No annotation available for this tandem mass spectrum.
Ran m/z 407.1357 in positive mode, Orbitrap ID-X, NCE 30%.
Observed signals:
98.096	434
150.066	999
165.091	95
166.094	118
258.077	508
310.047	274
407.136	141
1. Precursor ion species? [M+H]+
2. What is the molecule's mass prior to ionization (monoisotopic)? 406.1286
3. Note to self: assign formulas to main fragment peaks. 258.077 C9H15F3NO2S+; 150.066 C7H8N3O+; 98.096 C6H12N+
4. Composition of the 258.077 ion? C9H15F3NO2S+
5. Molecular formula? C16H21F3N4O3S
6. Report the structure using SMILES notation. n1c(OCC2CCN(S(=O)(=O)CCC(F)(F)F)CC2)ccc2nc(C)cn12
